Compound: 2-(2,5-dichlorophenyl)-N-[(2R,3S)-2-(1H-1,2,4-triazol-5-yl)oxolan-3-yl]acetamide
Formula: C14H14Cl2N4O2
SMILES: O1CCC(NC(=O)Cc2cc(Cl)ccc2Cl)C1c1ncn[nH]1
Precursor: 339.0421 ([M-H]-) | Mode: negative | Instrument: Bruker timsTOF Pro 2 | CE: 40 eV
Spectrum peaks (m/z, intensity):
peak_mz  intensity  Ion
108.0550  0.037  C5H6N3-
123.0675  0.042  C5H7N4-
153.0770  1.000  C6H9N4O-
158.9772  0.091  C7H5Cl2-
179.0579  0.062  C7H7N4O2-
184.9571  0.061  C8H3Cl2O-
CCS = 246.9
